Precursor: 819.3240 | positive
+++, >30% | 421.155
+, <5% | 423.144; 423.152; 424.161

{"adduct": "[2M+Na]+", "formula": "C22H26N2O3S", "precursor_ion": "C44H52N4NaO6S2+", "instrument": "Bruker timsTOF Pro 2", "collision_energy": "20 eV", "ccs": "287.9"}
